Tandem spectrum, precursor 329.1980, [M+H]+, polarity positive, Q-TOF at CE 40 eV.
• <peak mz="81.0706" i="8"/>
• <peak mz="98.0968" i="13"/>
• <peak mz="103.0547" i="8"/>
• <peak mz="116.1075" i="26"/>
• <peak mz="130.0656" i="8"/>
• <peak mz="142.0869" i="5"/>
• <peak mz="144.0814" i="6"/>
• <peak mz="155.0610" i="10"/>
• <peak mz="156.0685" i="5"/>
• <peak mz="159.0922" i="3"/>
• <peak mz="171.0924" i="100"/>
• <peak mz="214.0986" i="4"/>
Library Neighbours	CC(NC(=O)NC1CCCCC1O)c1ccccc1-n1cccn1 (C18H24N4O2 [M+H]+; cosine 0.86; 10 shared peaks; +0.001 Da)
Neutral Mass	328.1899
Candidate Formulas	C18H24N4O2 (+2.4 ppm), C16H29N2O3P (-2.6 ppm), C12H26F2N4O4 (-4.5 ppm), C13H22F2N8 (-8.6 ppm), C12H29ClN4O4 (+9.1 ppm); 30 CHNOPSFCl formulas within 10 ppm
Formula	C18H24N4O2
Smiles	CC1CN(C(=O)NCc2cccc(-c3cnn(C)c3)c2)CC1CO
